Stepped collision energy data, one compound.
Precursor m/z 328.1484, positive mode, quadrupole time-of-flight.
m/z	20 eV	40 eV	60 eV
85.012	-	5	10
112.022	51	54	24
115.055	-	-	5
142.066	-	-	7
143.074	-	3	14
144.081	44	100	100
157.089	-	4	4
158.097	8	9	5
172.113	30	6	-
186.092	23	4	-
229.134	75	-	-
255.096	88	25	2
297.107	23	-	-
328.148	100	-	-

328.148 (C18H22N3OS+) dominates at low energy and 144.081 (C10H10N+) at high energy.
- What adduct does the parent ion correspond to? [M+H]+
- Which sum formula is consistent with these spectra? C18H21N3OS
- Top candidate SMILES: Cc1ncsc1CN(C)C(=O)CCc1c[nH]c2c(C)cccc12
